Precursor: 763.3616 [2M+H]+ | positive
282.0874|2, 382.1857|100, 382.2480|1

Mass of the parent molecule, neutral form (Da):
381.1776
Formula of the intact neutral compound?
C18H22F3N5O
Which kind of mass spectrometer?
Bruker timsTOF Pro 2
Collision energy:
20 eV
CCS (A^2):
278.6
